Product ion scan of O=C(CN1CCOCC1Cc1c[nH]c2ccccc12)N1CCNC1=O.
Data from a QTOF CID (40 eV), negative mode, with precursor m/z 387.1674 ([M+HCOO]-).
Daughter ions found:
(142.0658 176)
(170.0595 23)
(298.1561 1000)
(341.1643 173)
